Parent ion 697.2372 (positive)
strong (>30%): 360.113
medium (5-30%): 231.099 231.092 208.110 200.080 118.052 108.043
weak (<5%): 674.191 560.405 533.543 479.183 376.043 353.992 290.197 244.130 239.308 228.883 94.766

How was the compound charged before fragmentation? [2M+Na]+
Formula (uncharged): C16H17F2N3O3
Precursor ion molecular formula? C32H34F4N6NaO6+
Predicted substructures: amide, benzene ring, imidazole, aryl fluoride
Can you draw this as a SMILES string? Cn1ccnc1C1OCCC1NC(=O)COc1ccc(F)cc1F
Instrument: Bruker timsTOF Pro 2
CE: 60 eV
Collision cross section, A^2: 260.8
